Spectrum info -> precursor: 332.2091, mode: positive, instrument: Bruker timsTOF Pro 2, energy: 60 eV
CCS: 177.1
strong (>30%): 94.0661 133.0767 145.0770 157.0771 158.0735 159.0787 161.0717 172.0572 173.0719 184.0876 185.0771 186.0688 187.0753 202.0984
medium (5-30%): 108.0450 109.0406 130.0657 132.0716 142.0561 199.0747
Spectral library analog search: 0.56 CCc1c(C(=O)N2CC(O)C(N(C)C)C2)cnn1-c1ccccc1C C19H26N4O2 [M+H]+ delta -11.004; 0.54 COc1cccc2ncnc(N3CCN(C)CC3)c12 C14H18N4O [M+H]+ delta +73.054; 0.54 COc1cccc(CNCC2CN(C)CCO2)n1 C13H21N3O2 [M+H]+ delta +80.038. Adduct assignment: [M+H]+. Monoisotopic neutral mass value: 331.2008. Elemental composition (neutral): C17H25N5O2. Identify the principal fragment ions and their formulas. 202.0984 C11H12N3O+; 173.0719 C10H9N2O+; 145.0770 C9H9N2+. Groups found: amide, methoxy, tertiary amine, pyrrolidine, pyrazole. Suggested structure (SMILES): COC1CCN(Cc2cn(C)nc2C(=O)NCCc2ccc[nH]2)C1.
